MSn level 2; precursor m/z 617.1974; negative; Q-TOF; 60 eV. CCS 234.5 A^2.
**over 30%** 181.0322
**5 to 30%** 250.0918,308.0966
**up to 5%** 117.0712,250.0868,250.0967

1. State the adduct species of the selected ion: [2M-H]-
2. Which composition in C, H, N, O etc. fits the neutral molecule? C15H19NO4S
3. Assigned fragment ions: 308.0966 C15H18NO4S-, 250.0918 C13H16NO2S-, 181.0322 C9H9O2S-
4. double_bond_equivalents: 7
5. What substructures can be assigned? carboxylic acid; sulfonamide; benzene ring
6. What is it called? 2-(N-cyclobutyl-2,3-dihydro-1H-indene-5-sulfonamido)acetic acid
7. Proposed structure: O=C(O)CN(C1CCC1)S(=O)(=O)c1ccc2c(c1)CCC2
